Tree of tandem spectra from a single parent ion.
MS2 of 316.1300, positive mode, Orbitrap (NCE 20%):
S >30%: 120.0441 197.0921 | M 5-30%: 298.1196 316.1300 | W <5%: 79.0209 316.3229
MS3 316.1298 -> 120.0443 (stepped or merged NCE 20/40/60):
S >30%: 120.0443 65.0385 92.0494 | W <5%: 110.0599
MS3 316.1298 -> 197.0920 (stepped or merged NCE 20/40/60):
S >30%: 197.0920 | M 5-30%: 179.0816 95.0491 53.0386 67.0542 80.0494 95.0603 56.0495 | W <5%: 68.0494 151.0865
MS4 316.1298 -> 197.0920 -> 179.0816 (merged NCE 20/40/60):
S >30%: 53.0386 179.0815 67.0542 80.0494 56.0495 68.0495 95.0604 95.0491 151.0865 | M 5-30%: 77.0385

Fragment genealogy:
C16H18N3O4+ -(C9H12N2O3)-> C7H6NO+
{"adduct": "[M+H]+", "formula": "C16H17N3O4", "smiles": "CCc1n[nH]c(=O)c(C(=O)Nc2ccc(C(=O)O)cc2)c1CC"}
